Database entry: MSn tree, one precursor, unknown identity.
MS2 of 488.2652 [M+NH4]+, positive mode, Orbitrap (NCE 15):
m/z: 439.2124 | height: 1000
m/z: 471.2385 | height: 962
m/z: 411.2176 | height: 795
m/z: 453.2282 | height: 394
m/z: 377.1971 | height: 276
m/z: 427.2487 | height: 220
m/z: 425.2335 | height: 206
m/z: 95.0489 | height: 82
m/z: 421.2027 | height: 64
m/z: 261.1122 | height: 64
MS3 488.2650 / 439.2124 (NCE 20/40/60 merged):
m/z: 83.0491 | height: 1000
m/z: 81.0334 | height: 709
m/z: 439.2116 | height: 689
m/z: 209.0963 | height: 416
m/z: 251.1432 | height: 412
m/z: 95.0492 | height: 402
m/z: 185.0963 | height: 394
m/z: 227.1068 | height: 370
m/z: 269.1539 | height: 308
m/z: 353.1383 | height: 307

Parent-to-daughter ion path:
C27H38NO7+, minus CH7NO gives C26H31O6+
- Empirical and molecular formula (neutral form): C27H34O7
- npclassifier: Terpenoids > Triterpenoids > Limonoids
- Give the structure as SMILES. C=C1C2CCC3(C)C(c4ccoc4)OC(=O)CC13OC1CC(=O)C(C)(C)C(CC(=O)OC)C12C
- Name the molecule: Methyl angolensate
- Biological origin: Swietenia mahagoni, Khaya senegalensis, among others
